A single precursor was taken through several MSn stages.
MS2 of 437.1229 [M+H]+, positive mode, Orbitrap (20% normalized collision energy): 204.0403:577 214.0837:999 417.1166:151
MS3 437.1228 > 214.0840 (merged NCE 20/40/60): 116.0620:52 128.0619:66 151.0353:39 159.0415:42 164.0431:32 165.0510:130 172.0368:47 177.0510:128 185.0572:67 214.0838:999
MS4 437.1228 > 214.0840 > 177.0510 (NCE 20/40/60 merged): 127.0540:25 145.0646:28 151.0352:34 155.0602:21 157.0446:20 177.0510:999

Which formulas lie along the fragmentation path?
C20H17F4N4O3+ -(C9H6FN3O3)-> C11H11F3N+ -(FH4N)-> C11H7F2+
Formula: C20H16F4N4O3
Report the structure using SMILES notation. Cc1cc(C(=O)N2CCC(F)(c3cccc(C(F)(F)F)c3)C2)nc2[nH]c(=O)[nH]c(=O)c12
